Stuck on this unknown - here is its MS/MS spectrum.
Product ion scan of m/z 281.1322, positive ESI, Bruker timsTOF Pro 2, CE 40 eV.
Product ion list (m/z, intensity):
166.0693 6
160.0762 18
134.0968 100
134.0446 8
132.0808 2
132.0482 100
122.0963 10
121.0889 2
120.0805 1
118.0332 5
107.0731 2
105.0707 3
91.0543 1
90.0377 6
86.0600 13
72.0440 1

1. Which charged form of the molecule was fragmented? [M+H]+
2. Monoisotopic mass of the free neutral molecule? 280.1245
3. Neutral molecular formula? C14H20N2O2S
4. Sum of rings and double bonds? 6
5. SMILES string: Cc1ccc(NC(=O)CSCC(=O)N(C)C)cc1C
